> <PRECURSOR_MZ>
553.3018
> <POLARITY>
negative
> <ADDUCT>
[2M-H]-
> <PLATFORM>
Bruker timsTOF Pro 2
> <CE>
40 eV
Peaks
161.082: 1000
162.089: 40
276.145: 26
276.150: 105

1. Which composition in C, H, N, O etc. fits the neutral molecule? C13H19N5O2
